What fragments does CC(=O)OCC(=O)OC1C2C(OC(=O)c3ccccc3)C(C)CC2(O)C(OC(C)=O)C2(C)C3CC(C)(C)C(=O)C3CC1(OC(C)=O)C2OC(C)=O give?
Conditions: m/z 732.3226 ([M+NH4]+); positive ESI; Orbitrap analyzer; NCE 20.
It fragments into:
101.0233:62 105.0329:114 151.0754:94 249.1636:81 267.1743:349 277.1586:223 285.1863:59 295.1694:999 313.1802:412 327.1976:55 337.1796:132 355.1904:460 655.2742:152
